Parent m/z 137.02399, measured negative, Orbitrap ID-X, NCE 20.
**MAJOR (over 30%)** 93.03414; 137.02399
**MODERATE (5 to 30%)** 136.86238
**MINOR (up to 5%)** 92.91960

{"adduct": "[M-H]-", "neutral_mass": "138.0317", "formula": "C7H6O3", "fragments": "93.03414 C6H5O-", "neutral_losses": "CO2 (carbon dioxide) to 93.03414", "rdbe": "5", "class": "Benzenoids > Benzene and substituted derivatives > Benzoic acids and derivatives", "groups": "carboxylic acid, phenol, benzene ring", "name": "salicylic acid", "smiles": "O=C(O)c1ccccc1O", "reported_from": "Nicotiana tabacum, Filipendula ulmaria, Vitis vinifera, Vicia faba and 41 more"}
